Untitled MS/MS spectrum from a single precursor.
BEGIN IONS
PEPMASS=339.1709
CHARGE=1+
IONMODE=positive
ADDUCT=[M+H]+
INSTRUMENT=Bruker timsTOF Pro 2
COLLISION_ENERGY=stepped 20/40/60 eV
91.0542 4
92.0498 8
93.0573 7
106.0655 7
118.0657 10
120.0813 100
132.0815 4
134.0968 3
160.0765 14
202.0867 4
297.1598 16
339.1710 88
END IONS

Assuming [M+H]+, what neutral mass results? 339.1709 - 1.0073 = 338.1636 Da.
Even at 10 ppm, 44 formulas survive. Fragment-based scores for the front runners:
C20H22N2O3 +1.7 ppm, 100%
C15H23ClN6O +4.2 ppm, 100%
C14H23N6O2P +4.8 ppm, 100%
C13H19FN8O2 +6.3 ppm, 100%
C18H21F3N2O +8.9 ppm, 98%
Tied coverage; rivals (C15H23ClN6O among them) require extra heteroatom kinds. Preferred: C20H22N2O3, +1.7 ppm, RDBE 11.
Product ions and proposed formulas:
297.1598 C18H21N2O2+, loss of ketene (C2H2O)
160.0765 C10H10NO+, loss of C10H13NO2
132.0815 C9H10N+, loss of C11H13NO3
120.0813 C8H10N+, loss of C12H13NO3
118.0657 C8H8N+, loss of C12H15NO3
106.0655 C7H8N+, loss of C13H15NO3
93.0573 C6H7N+, loss of C14H16NO3
92.0498 C6H6N+, loss of C14H17NO3
91.0542 C7H7+, loss of C13H16N2O3; benzyl/tropylium
Portions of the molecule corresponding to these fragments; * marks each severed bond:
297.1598 *N1CCCc2cc(C(=O)OCCCc3ccncc3)ccc21
132.0815 *c1ccc2c(c1)CCCN2*
120.0813 *CCCc1ccncc1
118.0657 *CCCc1ccncc1
The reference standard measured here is 3-(pyridin-4-yl)propyl 1-acetyl-1,2,3,4-tetrahydroquinoline-6-carboxylate, C20H22N2O3, CC(=O)N1CCCc2cc(C(=O)OCCCc3ccncc3)ccc21.
